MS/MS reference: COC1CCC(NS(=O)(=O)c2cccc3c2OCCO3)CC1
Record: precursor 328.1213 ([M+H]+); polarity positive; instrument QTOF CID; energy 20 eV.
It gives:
328.1228:3[C15H22NO5S+] 296.0955:11[C14H18NO4S+] 216.0330:43[C8H10NO4S+] 199.0065:100[C8H7O4S+] 135.0443:7[C8H7O2+] 113.0965:7[C7H13O+] 81.0704:26[C6H9+] 79.0547:3[C6H7+]
